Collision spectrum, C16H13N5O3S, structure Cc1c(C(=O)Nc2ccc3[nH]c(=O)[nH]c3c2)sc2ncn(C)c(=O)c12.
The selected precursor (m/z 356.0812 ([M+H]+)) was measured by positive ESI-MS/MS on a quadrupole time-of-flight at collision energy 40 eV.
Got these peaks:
138.000 3
140.018 5
148.051 4
179.028 10
181.043 15
207.023 100
209.019 7
CCS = 186.7
